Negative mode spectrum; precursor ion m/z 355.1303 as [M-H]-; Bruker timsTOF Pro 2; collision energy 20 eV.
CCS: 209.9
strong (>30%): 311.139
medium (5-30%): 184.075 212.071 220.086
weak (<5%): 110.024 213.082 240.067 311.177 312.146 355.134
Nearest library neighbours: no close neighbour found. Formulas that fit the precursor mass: C19H26ClFOS (-0.3 ppm), C19H20N2O5 (+1.0 ppm), C12H26ClN4O4P (-1.2 ppm), C16H21F5O3 (-9.9 ppm); 84 CHNOPSFCl formulas within 10 ppm. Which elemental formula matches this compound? C19H20N2O5. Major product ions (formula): 311.139 C18H19N2O3-, 240.067 C14H10NO3-, 220.086 C11H12N2O3-, 212.071 C13H10NO2-, 110.024 C5H4NO2-. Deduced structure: O=C(O)c1coc(C(=O)NC(Cc2ccccc2)C(=O)N2CCCC2)c1.
